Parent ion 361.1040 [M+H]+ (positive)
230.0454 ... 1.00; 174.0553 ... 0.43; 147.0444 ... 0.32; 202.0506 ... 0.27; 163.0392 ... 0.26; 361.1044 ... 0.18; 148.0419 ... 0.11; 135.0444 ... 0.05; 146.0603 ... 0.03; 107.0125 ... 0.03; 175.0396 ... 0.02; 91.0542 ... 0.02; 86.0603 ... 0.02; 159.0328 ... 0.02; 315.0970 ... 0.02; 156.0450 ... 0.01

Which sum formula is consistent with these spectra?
C17H16N2O7
Please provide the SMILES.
O=C(O)C1CN(C(=O)c2ncoc2-c2ccc3c(c2)OCCO3)CCO1
Instrument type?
Bruker timsTOF Pro 2
Collision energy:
20/40/60 eV combined
CCS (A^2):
179.5
